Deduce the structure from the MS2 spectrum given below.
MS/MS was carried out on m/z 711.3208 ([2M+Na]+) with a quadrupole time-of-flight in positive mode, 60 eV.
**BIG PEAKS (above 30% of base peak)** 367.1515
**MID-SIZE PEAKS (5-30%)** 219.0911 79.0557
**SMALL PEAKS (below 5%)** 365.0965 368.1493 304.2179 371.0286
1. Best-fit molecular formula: C18H21FN4O2
2. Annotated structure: C1(NC(=O)c2ccc(-c3ccc(F)cc3)n2C)CCN(C(N)=O)CC1
